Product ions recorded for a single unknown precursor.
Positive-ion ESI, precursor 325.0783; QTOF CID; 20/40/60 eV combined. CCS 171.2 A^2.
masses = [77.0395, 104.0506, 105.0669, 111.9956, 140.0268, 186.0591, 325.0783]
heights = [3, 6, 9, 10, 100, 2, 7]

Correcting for [M+H]+, the parent compound comes out at 325.0783 - 1.0073 = 324.0710 Da.
Accurate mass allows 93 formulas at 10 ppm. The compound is C15H17ClN2O2S (+3.4 ppm, 8 rings plus double bonds).
Which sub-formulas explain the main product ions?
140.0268 C7H7ClN+, loss of C8H11NO2S
111.9956 C5H3ClN+, loss of C10H15NO2S
104.0506 C7H6N+, loss of C8H12ClNO2S
77.0395 C6H5+, loss of C9H13ClN2O2S; phenyl
The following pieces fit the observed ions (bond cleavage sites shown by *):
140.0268 *C(C)c1ccc(Cl)cn1
111.9956 *c1ccc(Cl)cn1
104.0506 *c1ccc(C(*)C)nc1
Here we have N-[(1R)-1-(5-chloropyridin-2-yl)ethyl]-2,4-dimethylbenzene-1-sulfonamide, C15H17ClN2O2S, whose SMILES is Cc1ccc(S(=O)(=O)NC(C)c2ccc(Cl)cn2)c(C)c1.
Record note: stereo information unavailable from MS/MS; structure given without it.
